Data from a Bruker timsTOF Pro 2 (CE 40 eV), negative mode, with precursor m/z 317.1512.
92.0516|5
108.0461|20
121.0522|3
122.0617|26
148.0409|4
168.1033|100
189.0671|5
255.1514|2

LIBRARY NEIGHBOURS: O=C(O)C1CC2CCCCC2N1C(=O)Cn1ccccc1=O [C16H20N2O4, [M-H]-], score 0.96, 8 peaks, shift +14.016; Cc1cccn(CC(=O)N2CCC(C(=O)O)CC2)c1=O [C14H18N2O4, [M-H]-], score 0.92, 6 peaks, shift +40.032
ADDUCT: [M-H]-
NEUTRAL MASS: 318.1580
FORMULA: C17H22N2O4
FRAGMENTS: 168.1033 C9H14NO2-; 122.0617 C7H8NO-; 108.0461 C6H6NO-
SMILES: Cc1ccn(CC(=O)N2C(C(=O)O)CC3CCCCC32)c(=O)c1
